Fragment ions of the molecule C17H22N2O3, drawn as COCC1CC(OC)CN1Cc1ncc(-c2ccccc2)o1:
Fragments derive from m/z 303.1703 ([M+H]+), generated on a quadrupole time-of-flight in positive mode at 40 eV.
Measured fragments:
strong (>30%): 103.055 158.119
medium (5-30%): 86.062 94.066 96.082 126.092 158.061
weak (<5%): 77.041 97.066 105.034 128.108
